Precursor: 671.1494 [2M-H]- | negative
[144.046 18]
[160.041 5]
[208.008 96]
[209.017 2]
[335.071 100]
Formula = C15H16N2O5S
Fragments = 208.008 C9H6NO3S-, 144.046 C9H6NO-
Smiles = C1CCCN(S(=O)(=O)c2ccccc2-c2ccno2)C1C(=O)O
Instrument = Bruker timsTOF Pro 2
Collision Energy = 40 eV
Ccs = 242.8
